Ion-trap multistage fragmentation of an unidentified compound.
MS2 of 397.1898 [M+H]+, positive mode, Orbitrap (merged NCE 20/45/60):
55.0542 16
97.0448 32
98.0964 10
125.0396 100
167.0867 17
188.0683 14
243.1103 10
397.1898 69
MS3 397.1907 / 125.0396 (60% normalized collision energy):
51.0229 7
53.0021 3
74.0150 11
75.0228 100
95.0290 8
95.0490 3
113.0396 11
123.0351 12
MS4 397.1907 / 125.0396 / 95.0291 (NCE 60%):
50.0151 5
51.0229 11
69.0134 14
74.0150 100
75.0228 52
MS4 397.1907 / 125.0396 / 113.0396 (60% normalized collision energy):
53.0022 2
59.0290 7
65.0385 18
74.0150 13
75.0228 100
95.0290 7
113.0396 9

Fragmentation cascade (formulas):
C21H25F4N2O+, minus C14H19F3N2 gives C7H6FO+, minus CH2O gives C6H4F+
C21H25F4N2O+, minus C14H19F3N2 gives C7H6FO+, minus C gives C6H6FO+
Q: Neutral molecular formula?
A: C21H24F4N2O
Q: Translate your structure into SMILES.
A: Fc1ccc(OCCCCN2CCN(c3cccc(C(F)(F)F)c3)CC2)cc1
